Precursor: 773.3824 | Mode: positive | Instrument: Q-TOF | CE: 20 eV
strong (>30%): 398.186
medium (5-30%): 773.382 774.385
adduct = [2M+Na]+
neutral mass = 375.1958
formula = C20H26FN3O3
